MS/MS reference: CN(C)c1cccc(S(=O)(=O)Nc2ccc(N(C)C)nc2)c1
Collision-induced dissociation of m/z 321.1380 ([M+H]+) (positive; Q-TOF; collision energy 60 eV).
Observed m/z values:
68.0509 | 4 / 80.0508 | 5 = C5H6N+ / 81.0459 | 9 / 93.0455 | 3 = C5H5N2+ / 94.0535 | 3 = C5H6N2+ / 95.0614 | 74 = C5H7N2+ / 107.0487 | 3 / 107.0606 | 2 = C6H7N2+ / 108.0686 | 3 = C6H8N2+ / 109.0774 | 5 = C6H9N2+ / 110.0850 | 57 / 122.0720 | 100 = C6H8N3+ / 137.0954 | 8
